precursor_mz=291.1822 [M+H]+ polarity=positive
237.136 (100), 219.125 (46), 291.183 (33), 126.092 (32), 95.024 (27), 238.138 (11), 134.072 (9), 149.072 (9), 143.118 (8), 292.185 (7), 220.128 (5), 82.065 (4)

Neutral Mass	290.1743
Candidate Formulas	C12H23FN4O3 (-1.7 ppm), C15H22N4O2 (+2.2 ppm), C15H30OS2 (+3.8 ppm), C10H23ClN8 (+5.2 ppm); 11 CHNOPSFCl formulas within 10 ppm
Formula	C15H22N4O2
Groups	amide, lactam, pyrazole
Smiles	CN1CCC(CNC(=O)c2ccnn2C2CCC2)CC1=O
Instrument	Bruker timsTOF Pro 2
Collision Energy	20/40/60 eV combined
Ccs	171.2
